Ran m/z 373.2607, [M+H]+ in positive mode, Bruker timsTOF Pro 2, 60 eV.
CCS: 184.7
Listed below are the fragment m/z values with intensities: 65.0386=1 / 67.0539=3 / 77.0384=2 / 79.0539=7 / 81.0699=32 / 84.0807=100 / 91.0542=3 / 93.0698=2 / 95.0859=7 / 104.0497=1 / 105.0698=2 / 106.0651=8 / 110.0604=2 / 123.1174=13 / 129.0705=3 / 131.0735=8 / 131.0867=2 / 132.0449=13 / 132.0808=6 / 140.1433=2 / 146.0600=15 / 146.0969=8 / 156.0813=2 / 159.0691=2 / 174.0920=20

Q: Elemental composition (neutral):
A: C21H32N4O2
Q: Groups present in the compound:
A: amide, secondary amine, urea, benzene ring, piperidine
Q: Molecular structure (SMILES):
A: CC1(C)CC(NC(=O)NCc2cccc(NC(=O)C3CC3)c2)CC(C)(C)N1
